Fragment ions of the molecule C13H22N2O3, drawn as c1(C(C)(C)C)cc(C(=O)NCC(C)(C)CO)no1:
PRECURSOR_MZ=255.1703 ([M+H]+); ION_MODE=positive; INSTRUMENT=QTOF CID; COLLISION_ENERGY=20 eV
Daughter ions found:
69.070, 57 C5H9+
125.035, 24 C5H5N2O2+
152.072, 223 C8H10NO2+
169.098, 1000 C8H13N2O2+
181.098, 145 C9H13N2O2+
237.160, 465 C13H21N2O2+
255.171, 342 C13H23N2O3+
Ion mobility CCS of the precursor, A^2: 165.1
